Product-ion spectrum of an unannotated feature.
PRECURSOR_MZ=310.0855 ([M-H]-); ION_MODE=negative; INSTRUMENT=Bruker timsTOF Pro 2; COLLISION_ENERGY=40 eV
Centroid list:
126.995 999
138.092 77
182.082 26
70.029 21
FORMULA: C15H18ClNO4
SMILES: CC1(C(=O)O)CCN(C(=O)CCOc2ccccc2Cl)C1
